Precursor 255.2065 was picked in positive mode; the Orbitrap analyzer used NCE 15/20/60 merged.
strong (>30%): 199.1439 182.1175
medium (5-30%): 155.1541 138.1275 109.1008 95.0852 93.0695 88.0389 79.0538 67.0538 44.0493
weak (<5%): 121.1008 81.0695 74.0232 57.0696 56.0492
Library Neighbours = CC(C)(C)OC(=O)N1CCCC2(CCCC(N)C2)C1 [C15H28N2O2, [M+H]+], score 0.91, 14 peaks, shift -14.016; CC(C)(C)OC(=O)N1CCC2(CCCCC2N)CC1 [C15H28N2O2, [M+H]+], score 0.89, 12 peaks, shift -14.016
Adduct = [M+H]+
Formula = C14H26N2O2
Fragments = 199.1439 C10H19N2O2+, 182.1175 C10H16NO2+, 138.1275 C9H16N+, 93.0695 C7H9+, 44.0493 C2H6N+
Rdbe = 3
Smiles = C12(CCC(N)C1)CCN(C(=O)OC(C)(C)C)CC2
